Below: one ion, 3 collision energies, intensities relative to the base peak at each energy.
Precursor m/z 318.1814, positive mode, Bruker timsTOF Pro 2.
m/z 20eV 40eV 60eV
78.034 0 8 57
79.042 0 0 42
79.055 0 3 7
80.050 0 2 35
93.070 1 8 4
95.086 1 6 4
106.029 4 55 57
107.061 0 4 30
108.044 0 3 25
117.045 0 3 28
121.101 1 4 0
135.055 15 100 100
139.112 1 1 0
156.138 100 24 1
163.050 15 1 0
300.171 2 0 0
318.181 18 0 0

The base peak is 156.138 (C9H18NO+) when the collision energy is low and 135.055 (C7H7N2O+) when it is high.
Adduct: [M+H]+
Formula: C17H23N3O3
Smiles: O=C(NCC(=O)N1CCCC1C1CCOCC1)c1cccnc1
